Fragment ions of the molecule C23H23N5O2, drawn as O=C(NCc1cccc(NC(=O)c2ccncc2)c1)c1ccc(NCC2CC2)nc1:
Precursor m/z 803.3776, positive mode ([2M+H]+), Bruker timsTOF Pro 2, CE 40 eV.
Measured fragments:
LARGE, over 30%: 402.1933 [C23H24N5O2+]. MEDIUM, 5 to 30%: 175.0869 [C10H11N2O+].
Ion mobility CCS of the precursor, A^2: 285.9
